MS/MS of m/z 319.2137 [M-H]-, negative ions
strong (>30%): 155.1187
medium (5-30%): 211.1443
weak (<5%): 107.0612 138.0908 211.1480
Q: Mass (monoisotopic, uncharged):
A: 320.2212
Q: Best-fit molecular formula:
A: C17H28N4O2
Q: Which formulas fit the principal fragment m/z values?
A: 211.1443 C11H19N2O2-; 155.1187 C8H15N2O-; 138.0908 C8H12NO-
Q: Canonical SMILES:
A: Cc1n[nH]c(C)c1CC(C)C(=O)NC(C)C(=O)NC1CCCC1
Q: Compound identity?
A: N-[1-(cyclopentylcarbamoyl)ethyl]-3-(3,5-dimethyl-1H-pyrazol-4-yl)-2-methylpropanamide
Q: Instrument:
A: Bruker timsTOF Pro 2
Q: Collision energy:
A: 40 eV
Q: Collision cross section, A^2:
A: 175.5
